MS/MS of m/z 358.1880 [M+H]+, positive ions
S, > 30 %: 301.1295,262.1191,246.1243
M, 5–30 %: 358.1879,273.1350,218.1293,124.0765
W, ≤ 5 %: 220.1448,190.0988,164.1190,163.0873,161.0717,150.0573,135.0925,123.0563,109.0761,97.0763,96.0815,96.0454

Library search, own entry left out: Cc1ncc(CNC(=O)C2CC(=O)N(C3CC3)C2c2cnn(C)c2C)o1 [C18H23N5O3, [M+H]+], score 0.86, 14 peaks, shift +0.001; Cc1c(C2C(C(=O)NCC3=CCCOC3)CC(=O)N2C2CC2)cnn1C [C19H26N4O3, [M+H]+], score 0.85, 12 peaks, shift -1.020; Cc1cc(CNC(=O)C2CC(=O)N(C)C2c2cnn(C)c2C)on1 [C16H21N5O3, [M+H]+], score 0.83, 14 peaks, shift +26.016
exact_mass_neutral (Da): 357.1801
What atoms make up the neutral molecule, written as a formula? C18H23N5O3
Q: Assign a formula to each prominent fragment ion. 301.1295 C15H17N4O3+; 273.1350 C14H17N4O2+; 262.1191 C13H16N3O3+; 246.1243 C13H16N3O2+; 124.0765 C7H10NO+
Suggested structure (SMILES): Cc1cc(CNC(=O)C2CC(=O)N(C3CC3)C2c2cnn(C)c2C)on1
Instrument: Bruker timsTOF Pro 2
Energy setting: 20 eV
CCS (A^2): 183.0
